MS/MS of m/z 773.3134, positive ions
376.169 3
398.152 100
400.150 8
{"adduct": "[2M+Na]+", "formula": "C19H25N3O3S", "instrument": "Bruker timsTOF Pro 2", "collision_energy": "40 eV", "ccs": "265.0"}
